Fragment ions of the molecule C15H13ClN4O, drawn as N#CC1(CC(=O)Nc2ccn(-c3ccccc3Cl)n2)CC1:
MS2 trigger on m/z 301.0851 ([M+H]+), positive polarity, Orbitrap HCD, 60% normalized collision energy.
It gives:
STRONG: [53.0385, 80.0493, 142.0525]
MEDIUM: [117.0572, 119.0602, 131.0602, 132.0680, 138.0104, 150.0104, 152.0260, 153.0213, 157.0633, 158.0711, 159.0790, 177.0215, 193.0402, 194.0479, 204.0324, 216.0326, 222.0430]
